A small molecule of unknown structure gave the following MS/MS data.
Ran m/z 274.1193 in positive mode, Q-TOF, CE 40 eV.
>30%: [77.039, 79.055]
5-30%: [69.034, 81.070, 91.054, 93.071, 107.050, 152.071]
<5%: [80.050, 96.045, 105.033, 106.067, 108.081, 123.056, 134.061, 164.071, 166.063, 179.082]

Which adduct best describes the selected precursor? [M+H]+
Write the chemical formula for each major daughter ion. 107.050 C7H7O+, 91.054 C7H7+, 81.070 C6H9+, 79.055 C6H7+, 77.039 C6H5+
Peak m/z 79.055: C6H7+
Write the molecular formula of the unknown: C14H15N3O3
Sum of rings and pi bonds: 9
Present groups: imide
Please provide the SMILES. C1C=CCC2C(=O)N(Cc3noc(C4CC4)n3)C(=O)C12
Identified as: 2-[(5-cyclopropyl-1,2,4-oxadiazol-3-yl)methyl]-2,3,3a,4,7,7a-hexahydro-1H-isoindole-1,3-dione
